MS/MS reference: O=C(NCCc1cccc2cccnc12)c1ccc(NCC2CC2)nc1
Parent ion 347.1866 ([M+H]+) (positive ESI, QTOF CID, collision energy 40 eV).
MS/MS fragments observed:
106.053: 4
121.040: 36
133.040: 9
146.061: 5
147.056: 6
156.082: 6
175.087: 100
Collision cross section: 192.1
